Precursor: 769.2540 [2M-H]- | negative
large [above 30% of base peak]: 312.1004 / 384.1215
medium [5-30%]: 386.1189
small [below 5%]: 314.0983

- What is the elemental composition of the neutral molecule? C18H24ClNO6
- Fragment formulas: 384.1215 C18H23ClNO6-; 312.1004 C15H19ClNO4-
- Canonical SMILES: CCOc1c(Cl)cc(C(=O)N(CCC(=O)O)C2CCOCC2)cc1OC
- Instrument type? Bruker timsTOF Pro 2
- Collision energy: 40 eV
- CCS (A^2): 270.7
